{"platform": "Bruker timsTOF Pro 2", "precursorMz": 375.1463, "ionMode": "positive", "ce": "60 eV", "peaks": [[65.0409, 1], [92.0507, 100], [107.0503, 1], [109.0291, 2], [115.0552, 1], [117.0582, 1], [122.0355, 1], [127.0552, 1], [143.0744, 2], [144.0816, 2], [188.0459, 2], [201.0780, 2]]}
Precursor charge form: [M+H]+
Which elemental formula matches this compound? C21H18N4O3
Write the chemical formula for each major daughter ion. 92.0507 C6H6N+
What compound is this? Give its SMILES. O=C(Nc1ccn(Cc2cccnc2)n1)c1occc1COc1ccccc1
